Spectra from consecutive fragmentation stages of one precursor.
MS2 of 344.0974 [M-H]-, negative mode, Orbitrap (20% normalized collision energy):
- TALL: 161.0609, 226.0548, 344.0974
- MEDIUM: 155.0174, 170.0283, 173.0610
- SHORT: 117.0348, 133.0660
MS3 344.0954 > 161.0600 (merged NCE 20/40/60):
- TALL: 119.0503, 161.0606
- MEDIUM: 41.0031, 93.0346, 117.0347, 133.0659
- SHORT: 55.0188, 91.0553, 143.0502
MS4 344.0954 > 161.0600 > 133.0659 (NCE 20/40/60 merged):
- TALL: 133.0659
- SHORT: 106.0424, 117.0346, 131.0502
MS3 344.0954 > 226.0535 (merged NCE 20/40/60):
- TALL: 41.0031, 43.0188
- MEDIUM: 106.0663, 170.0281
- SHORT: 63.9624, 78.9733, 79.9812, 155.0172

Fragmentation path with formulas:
C18H18NO4S- -(C8H9NO2S)-> C10H9O2- -(CO)-> C9H9O-
C18H18NO4S- -(C8H6O)-> C10H12NO3S-
Question: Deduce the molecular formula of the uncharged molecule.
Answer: C18H19NO4S
Question: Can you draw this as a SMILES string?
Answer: o1c(C(O)CCNS(=O)(=O)c2cccc(C)c2)cc2ccccc12
